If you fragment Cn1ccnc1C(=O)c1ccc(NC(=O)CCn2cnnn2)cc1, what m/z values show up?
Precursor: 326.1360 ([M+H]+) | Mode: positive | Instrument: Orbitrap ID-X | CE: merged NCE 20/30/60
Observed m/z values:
127.050: 100; 120.044: 80; 202.097: 66; 326.136: 32; 298.130: 31; 216.077: 26; 145.040: 21; 132.044: 20
